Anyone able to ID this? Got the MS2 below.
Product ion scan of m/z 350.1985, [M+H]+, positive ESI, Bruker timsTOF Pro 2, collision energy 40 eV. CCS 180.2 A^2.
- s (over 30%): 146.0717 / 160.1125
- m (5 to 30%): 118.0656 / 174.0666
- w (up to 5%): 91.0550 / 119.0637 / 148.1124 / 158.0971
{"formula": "C20H23N5O", "smiles": "CN(CC(=O)NCc1ccccc1N1CCCC1)c1ccc(C#N)cn1"}
